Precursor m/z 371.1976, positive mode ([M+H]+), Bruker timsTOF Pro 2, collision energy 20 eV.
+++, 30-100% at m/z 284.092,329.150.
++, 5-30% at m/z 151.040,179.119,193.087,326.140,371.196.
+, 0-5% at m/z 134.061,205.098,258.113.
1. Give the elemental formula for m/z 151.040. C8H7O3+
2. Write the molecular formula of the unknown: C21H26N2O4
3. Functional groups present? amide, methoxy, benzene ring
4. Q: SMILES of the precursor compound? CCNC(=O)c1ccc(C)c(NC(=O)c2ccc(OC)cc2OC(C)C)c1
